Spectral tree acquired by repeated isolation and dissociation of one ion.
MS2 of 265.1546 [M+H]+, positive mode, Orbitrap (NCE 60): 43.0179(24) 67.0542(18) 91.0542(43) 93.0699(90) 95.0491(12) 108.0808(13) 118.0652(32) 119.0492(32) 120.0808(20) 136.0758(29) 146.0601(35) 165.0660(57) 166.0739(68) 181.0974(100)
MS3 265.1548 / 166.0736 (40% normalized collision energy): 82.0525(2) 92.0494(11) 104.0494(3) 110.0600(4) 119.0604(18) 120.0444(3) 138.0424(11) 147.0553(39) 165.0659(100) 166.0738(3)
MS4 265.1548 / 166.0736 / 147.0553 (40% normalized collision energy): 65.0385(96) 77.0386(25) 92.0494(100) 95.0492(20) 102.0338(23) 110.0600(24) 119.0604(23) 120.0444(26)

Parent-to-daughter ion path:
C14H21N2O3+, minus C6H11O gives C8H10N2O2+, minus H3O gives C8H7N2O+
{"formula": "C14H20N2O3", "smiles": "CC(C)c1cc(C(=O)NC2(C)CCOC2)cc(=O)[nH]1"}
